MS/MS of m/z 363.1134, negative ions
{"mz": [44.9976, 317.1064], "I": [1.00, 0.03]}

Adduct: [M+HCOO]-
Formula: C15H18N4O2S
Smiles: O=C(NCc1nccnc1-c1cccs1)NC1CCOCC1
Instrument: Orbitrap ID-X
Collision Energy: 15% (normalized)
